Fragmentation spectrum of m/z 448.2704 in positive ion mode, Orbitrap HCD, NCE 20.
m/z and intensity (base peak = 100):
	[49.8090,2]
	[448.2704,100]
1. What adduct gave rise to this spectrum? [M+H]+
2. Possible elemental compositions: C26H33N5O2 (-0.7 ppm), C25H37NO6 (+2.3 ppm), C21H36F3N5S (-2.7 ppm), C20H38ClN5O4 (+4.2 ppm), C14H37N7O9 (-4.8 ppm); 37 CHNOPSFCl formulas within 5 ppm
3. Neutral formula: C26H33N5O2
